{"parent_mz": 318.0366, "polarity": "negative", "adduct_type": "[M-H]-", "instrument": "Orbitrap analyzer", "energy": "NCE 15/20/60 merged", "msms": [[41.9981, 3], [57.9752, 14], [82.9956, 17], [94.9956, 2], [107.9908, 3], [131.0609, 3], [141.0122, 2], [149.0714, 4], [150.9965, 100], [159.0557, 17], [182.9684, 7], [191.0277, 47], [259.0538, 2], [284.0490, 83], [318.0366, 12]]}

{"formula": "C14H13N3O2S2", "fragments": "191.0277 C9H7N2OS-; 182.9684 C6H3N2OS2-; 149.0714 C8H9N2O-; 82.9956 C4H3S-; 57.9752 CNS-", "smiles": "Cc1cccc(C(=O)NNC(=S)NC(=O)c2cccs2)c1"}
